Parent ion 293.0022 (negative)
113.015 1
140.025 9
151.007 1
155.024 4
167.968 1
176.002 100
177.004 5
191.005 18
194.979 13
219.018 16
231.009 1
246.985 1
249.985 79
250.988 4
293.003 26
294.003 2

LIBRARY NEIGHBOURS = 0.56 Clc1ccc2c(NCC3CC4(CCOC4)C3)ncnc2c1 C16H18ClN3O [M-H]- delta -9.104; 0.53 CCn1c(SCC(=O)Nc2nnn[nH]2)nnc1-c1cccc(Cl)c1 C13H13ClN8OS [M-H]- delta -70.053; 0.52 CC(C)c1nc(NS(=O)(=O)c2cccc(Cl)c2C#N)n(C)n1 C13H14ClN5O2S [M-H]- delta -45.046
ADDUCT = [M-H]-
FORMULA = C10H7ClN6OS
RDBE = 10
SMILES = NC(=O)CSc1nc2ccc(Cl)cc2c2nnnn12
INSTRUMENT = Bruker timsTOF Pro 2
COLLISION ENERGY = stepped 20/40/60 eV
CCS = 160.3
